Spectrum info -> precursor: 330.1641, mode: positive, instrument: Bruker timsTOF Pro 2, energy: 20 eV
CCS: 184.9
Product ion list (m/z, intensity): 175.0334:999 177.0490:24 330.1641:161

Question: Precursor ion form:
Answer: [M+H]+
Question: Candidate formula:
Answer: C18H23N3OS
Question: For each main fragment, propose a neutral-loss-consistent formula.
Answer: 175.0334 C9H7N2S+
Question: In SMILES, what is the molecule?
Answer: CCOC1CC2(CCN(Cc3cnc(-c4ccccn4)s3)C2)C1
